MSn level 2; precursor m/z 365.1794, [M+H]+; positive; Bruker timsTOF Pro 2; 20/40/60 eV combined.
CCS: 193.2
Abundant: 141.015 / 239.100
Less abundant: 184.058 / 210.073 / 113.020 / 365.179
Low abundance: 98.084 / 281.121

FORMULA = C18H22F2N4O2
SMILES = CC(C)Cc1nc(CN2CCN(C(=O)c3cc(F)ccc3F)CC2)no1
